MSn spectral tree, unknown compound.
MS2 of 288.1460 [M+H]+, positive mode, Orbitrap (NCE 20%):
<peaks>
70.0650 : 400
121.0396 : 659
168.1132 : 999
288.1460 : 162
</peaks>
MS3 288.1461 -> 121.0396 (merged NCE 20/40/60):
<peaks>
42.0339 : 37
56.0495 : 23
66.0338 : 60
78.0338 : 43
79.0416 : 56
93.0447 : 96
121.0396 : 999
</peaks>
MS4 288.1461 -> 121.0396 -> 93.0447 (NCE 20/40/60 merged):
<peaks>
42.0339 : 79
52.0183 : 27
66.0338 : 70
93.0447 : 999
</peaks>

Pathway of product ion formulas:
C14H18N5O2+ -(C8H13N3O)-> C6H5N2O+ -(CO)-> C5H5N2+
Q: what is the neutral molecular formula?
C14H17N5O2
2D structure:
C1CCC(c2noc(CC)n2)N1C(=O)Nc1ccncc1
